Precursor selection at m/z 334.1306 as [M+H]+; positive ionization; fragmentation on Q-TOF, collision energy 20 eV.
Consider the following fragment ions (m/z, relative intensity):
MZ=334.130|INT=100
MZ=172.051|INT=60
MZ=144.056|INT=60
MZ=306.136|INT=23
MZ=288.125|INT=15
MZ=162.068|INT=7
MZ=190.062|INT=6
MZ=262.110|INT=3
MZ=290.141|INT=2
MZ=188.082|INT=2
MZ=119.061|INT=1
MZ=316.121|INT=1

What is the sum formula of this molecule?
C18H15N5O2
Assigned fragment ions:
306.136 C17H16N5O+; 288.125 C17H14N5+; 172.051 C9H6N3O+; 162.068 C8H8N3O+; 144.056 C8H6N3+
Please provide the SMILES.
CC1C(=O)Nc2ccccc2N1C(=O)c1cc(-n2cccn2)ccn1
